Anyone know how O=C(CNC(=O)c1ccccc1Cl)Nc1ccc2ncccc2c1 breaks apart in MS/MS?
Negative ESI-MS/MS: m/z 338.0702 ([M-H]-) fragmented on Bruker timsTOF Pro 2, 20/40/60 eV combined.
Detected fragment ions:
{[338.0708, 80][C18H13ClN3O2-] [226.0621, 46][C12H8N3O2-] [198.0673, 8][C11H8N3O-] [194.0014, 38][C9H5ClNO2-] [150.0114, 13][C8H5ClN-] [143.0619, 100][C9H7N2-] [132.0447, 3][C8H6NO-]}
Ion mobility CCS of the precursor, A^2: 185.1
